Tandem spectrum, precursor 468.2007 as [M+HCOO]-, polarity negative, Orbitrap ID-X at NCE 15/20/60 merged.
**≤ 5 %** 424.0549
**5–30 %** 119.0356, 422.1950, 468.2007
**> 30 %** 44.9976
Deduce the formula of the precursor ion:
C22H26N7O5-
Identify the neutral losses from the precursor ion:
CH2O2 (formic acid from the adduct) to 422.1950
Chemical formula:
C21H25N7O3
Detected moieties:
methoxy; aniline nitrogen; urea; benzene ring; pyrrolidine
Structure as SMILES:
COc1ccc(CNC(=O)N2CC3CN(c4ccc5nncn5n4)CC3C2)cc1OC
